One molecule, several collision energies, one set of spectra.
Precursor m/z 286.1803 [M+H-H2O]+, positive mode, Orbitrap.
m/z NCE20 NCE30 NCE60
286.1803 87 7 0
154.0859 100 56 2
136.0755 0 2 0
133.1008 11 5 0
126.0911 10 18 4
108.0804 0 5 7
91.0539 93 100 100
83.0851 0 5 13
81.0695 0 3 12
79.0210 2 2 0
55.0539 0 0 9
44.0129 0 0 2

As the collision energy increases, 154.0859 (C8H12NO2+) gives way to 91.0539 (C7H7+) as the dominant ion.
1. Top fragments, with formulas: 154.0859 C8H12NO2+; 133.1008 C10H13+; 126.0911 C7H12NO+; 91.0539 C7H7+; 83.0851 C6H11+; 81.0695 C6H9+
2. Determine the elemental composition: C18H25NO3
3. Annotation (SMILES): CC(CCc1ccccc1)NC(=O)C1CCCCC1C(=O)O
